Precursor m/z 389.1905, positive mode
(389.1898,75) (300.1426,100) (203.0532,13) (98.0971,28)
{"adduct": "[M+H]+", "neutral_mass": "388.1821", "candidate_formulas": "C21H28N2O3S (+3.0 ppm), C13H24N8O6 (+3.5 ppm), C19H30FO5P (+4.5 ppm), C15H31Cl2FN4O2 (+6.2 ppm), C16H26F2N6OS (-6.3 ppm); 94 CHNOPSFCl formulas within 10 ppm", "formula": "C21H28N2O3S", "fragments": "300.1426 C18H22NOS+, 203.0532 C12H11OS+, 98.0971 C6H12N+", "smiles": "CN(CC(=O)O)C1CCCN(C(=O)CCCc2csc3ccccc23)CC1", "instrument": "Bruker timsTOF Pro 2", "collision_energy": "20 eV", "ccs": "183.5"}
